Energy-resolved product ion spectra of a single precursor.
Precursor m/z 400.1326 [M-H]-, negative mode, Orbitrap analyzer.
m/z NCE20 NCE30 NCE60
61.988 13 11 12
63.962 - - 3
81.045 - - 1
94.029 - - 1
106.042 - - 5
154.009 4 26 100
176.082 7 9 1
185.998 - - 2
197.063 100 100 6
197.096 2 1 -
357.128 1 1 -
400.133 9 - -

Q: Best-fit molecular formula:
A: C20H23N3O4S
Q: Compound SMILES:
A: CC(C)S(=O)(=O)c1ccc(CC(=O)NCc2ccc(-c3ccnn3C)o2)cc1
